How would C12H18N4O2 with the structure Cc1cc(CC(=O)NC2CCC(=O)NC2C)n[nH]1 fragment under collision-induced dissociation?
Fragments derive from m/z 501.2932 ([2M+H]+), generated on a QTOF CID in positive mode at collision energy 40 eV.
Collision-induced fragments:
strong (>30%): 251.151 [C12H19N4O2+] 233.141 [C12H17N4O+]
medium (5-30%): 129.103 [C6H13N2O+] 123.056 [C6H7N2O+] 112.076 [C6H10NO+]
weak (<5%): 140.083 [C6H10N3O+] 95.061 [C5H7N2+]
Collision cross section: 209.5
